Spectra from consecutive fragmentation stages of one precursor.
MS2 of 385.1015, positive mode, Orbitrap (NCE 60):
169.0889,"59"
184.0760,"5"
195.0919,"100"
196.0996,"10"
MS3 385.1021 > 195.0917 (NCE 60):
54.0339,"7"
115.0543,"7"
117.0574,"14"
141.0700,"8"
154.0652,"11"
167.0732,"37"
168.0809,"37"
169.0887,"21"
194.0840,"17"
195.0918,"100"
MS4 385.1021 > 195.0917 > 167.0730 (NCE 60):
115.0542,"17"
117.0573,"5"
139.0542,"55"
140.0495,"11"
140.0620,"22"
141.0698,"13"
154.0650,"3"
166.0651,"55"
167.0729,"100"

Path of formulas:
C20H18FN2O3S+ -(C7H7FO3S)-> C13H11N2+ -(CH2N)-> C12H9N+
1. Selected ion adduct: [M+H]+
2. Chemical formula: C20H17FN2O3S
3. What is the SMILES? COc1ccc(F)cc1S(=O)(=O)N1CCc2cc(-c3ccncc3)ccc21
